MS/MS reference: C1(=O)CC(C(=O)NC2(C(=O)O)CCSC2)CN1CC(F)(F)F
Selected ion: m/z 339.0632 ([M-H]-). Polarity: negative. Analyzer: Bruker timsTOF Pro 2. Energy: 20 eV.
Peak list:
{138.055, 2} (C7H8NO2-)
{229.080, 8}
{249.086, 100} (C10H12F3N2O2-)
{295.075, 7} (C11H14F3N2O2S-)
{339.064, 16} (C12H14F3N2O4S-)
